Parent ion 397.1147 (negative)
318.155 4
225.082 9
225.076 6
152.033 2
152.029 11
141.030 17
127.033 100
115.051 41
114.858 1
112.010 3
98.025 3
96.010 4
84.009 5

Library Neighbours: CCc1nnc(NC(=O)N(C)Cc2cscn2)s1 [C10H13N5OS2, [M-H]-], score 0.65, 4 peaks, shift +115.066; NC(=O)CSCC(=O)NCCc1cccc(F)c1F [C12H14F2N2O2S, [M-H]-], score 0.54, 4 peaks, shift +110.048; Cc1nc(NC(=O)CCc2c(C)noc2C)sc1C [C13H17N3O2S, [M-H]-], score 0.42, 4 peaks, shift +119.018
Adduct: [M-H]-
Candidate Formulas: C13H25F3O8S (-0.6 ppm), C14H27ClF4N2S2 (-5.2 ppm), C15H22N6O3S2 (+6.3 ppm), C13H26ClF3N2O4S (-8.6 ppm); 176 CHNOPSFCl formulas within 10 ppm
Formula: C15H22N6O3S2
Fragments: 141.030 C5H5N2O3-; 127.033 C5H7N2S-; 115.051 C4H7N2O2-
Smiles: C(O)(CNC(=O)Nc1nc(C)c(C)s1)CNC(=O)Nc1nc(C)c(C)s1
Instrument: Bruker timsTOF Pro 2
Collision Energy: 40 eV
Ccs: 215.9
